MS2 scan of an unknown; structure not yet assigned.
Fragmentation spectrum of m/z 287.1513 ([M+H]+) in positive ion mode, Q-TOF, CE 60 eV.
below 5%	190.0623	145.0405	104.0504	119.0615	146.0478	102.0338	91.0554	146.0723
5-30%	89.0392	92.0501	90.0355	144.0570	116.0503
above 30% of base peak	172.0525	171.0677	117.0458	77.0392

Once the [M+H]+ adduct is accounted for, M = 287.1513 - 1.0073 = 286.1440 Da.
Tolerance 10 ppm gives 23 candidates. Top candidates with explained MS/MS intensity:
C15H18N4O2 +3.7 ppm, 100%
C10H19ClN8 +6.7 ppm, 57%
C8H15FN10O +9.1 ppm, 95%
Since C15H18N4O2 explains more fragment intensity than any rival, it was chosen (+3.7 ppm, RDBE 9).
The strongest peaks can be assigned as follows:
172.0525 C9H6N3O+, loss of C6H13NO
171.0677 C9H7N4+, loss of C6H12O2
144.0570 C8H6N3+, loss of C7H13NO2
92.0501 C6H6N+, loss of C9H13N3O2
77.0392 C6H5+, loss of C9H14N4O2; phenyl
Annotated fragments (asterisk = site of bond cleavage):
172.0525 *C(=O)c1ncn(-c2ccccc2)n1
144.0570 *c1ncn(-c2ccccc2)n1
77.0392 *c1ccccc1
Our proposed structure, CC1CCOCCN1C(=O)c1ncn(-c2ccccc2)n1, matches the formula C15H18N4O2.
